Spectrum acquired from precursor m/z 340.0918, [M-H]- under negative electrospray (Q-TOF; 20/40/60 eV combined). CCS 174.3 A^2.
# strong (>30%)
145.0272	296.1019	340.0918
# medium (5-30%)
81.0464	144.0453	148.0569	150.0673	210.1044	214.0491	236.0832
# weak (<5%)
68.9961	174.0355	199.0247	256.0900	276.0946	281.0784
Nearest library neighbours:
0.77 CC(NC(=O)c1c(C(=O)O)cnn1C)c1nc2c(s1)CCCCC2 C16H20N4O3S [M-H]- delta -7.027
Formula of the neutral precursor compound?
C15H14F3N3O3
Which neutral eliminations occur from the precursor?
CO2 (carbon dioxide) to 296.1019
Structural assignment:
CC(NC(=O)c1c(C(=O)O)cnn1C)c1ccccc1C(F)(F)F
Substance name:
1-methyl-5-({1-[2-(trifluoromethyl)phenyl]ethyl}carbamoyl)-1H-pyrazole-4-carboxylic acid
